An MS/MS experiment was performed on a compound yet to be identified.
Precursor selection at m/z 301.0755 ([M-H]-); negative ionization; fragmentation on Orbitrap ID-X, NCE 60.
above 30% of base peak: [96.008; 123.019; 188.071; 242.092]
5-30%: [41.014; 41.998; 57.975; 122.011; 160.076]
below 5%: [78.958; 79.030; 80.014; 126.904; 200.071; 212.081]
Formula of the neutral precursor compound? C14H14N4O2S. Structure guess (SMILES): Cc1ccc(N2CC(C(=O)Nc3nncs3)CC2=O)cc1. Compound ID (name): 1-(4-methylphenyl)-5-oxo-N-(1,3,4-thiadiazol-2-yl)pyrrolidine-3-carboxamide.
